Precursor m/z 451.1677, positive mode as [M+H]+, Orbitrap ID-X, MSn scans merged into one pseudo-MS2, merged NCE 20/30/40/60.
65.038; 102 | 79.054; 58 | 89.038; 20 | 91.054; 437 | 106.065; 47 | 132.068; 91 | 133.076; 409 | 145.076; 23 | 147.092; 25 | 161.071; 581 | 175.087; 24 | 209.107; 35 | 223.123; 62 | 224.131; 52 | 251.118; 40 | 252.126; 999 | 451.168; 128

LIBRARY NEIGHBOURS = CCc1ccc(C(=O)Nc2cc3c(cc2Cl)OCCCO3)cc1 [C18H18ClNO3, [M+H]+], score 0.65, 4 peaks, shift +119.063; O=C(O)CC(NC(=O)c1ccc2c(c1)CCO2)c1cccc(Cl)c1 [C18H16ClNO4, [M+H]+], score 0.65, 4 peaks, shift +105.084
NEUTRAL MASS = 450.1613
CANDIDATE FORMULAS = C25H26N2O4S (-2.0 ppm), C25H32ClFS2 (-3.1 ppm), C14H23FN8O8 (-4.1 ppm); 127 CHNOPSFCl formulas within 5 ppm
FORMULA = C25H26N2O4S
DIAGNOSTIC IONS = 91.054 = benzyl/tropylium
SMILES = CCOc1ccc(C)cc1S(=O)(=O)Nc1ccc2c(c1)CCC(=O)N2Cc1ccccc1
